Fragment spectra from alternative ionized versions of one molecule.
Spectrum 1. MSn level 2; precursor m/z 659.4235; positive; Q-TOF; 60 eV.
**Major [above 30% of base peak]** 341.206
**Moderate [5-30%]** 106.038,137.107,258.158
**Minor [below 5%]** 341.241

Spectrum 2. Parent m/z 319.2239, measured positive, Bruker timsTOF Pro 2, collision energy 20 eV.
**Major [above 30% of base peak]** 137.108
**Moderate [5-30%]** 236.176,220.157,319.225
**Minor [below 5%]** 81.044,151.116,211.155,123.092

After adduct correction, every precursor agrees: 318.2171 from 659.4235 as [2M+Na]+, 318.2166 from 319.2239 as [M+H]+.
Question: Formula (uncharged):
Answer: C16H26N6O
Question: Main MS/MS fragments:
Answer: from the [2M+Na]+ precursor, 341.206 C16H26N6NaO+, 258.158 C13H21N3NaO+, 137.107 C8H13N2+, 106.038 C3H5N3Na+
Question: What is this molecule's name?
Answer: 3-[(2S,4R)-4-methoxy-1-{[1-(2-methylpropyl)-1H-pyrazol-4-yl]methyl}pyrrolidin-2-yl]-4-methyl-4H-1,2,4-triazole
Question: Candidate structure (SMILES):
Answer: COC1CC(c2nncn2C)N(Cc2cnn(CC(C)C)c2)C1
